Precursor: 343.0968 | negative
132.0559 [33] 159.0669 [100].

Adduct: [M+Cl]-
Candidate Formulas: C17H16N4O2 (+0.2 ppm), C13H21FO7 (+0.9 ppm), C10H16N10S (-2.0 ppm); 18 CHNOPSFCl formulas within 5 ppm
Formula: C17H16N4O2
Smiles: OC(CNc1ncnc2ncccc12)c1ccc2c(c1)CCO2
Instrument: Orbitrap ID-X
Collision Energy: NCE 60
